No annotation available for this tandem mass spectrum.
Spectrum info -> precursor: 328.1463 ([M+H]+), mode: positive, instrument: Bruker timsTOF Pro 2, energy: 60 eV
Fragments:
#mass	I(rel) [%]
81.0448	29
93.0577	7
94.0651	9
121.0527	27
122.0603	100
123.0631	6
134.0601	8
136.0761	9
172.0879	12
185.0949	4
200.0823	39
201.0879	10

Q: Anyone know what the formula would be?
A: C18H18FN3O2
Q: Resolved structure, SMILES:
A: COc1ccc(COc2cccc(F)c2)cc1NCc1ncc[nH]1
